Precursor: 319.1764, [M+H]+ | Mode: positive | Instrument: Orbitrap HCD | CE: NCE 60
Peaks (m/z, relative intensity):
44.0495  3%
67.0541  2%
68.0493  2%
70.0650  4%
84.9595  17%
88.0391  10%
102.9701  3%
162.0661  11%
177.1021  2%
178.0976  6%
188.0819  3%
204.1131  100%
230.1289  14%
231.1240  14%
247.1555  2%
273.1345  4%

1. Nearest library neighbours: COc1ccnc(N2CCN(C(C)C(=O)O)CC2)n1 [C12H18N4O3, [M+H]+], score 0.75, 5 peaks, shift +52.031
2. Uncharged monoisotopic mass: 318.1692
3. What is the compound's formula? C16H22N4O3
4. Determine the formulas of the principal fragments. 231.1240 C12H15N4O+; 230.1289 C13H16N3O+; 204.1131 C11H14N3O+; 162.0661 C8H8N3O+; 88.0391 C3H6NO2+
5. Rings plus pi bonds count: 8
6. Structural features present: ketone, carbamate, piperazine, pyrimidine
7. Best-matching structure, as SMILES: CCOC(=O)N1CCN(c2ncc3c(n2)CC(C)CC3=O)CC1
